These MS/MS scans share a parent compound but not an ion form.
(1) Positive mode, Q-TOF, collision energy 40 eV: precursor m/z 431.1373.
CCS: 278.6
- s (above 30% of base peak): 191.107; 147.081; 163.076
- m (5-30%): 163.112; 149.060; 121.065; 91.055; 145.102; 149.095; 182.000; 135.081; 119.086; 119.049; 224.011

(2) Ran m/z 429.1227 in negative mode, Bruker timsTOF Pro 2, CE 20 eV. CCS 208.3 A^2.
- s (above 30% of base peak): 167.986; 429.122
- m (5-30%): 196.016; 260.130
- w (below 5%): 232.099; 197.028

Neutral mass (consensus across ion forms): 430.1300 from 431.1373 as [M+H]+; 430.1300 from 429.1227 as [M-H]-
{"formula": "C22H23ClN2O5", "fragments": "from the [M-H]- precursor, 260.130 C15H18NO3-, 232.099 C13H14NO3-, 196.016 C9H7ClNO2-, 167.986 C7H3ClNO2-", "smiles": "CCOc1cc2c(cc1CNC(=O)CCn1c(=O)oc3cc(Cl)ccc31)OC(C)C2"}
